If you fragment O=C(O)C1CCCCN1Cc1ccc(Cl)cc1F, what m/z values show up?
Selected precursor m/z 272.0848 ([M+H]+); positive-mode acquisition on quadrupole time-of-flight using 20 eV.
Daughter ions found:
#m/z	Abund %	assignment
272.086	74	C13H16ClFNO2+
226.080	11	C12H14ClFN+
143.006	100	C7H5ClF+
128.071	4	C6H10NO2+
CCS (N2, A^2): 157.9
